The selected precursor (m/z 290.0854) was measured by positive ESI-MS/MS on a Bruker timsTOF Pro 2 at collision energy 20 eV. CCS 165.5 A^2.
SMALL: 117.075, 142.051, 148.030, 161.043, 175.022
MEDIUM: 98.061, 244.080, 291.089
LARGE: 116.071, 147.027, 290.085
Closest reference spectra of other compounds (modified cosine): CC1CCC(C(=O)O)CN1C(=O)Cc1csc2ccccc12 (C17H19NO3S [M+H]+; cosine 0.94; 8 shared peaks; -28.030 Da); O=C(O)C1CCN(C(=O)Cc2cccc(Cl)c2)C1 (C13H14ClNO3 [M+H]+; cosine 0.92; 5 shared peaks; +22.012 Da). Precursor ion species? [M+H]+. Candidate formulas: C13H9F2N5O (+2.1 ppm), C9H14F3NO6 (+2.8 ppm), C15H15NO3S (+3.0 ppm), C9H17F2NO5S (-4.9 ppm); 37 CHNOPSFCl formulas within 10 ppm. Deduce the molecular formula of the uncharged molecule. C15H15NO3S. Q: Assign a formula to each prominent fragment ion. 147.027 C9H7S+, 116.071 C5H10NO2+, 98.061 C5H8NO+. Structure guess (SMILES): O=C(O)C1CCN(C(=O)Cc2csc3ccccc23)C1.
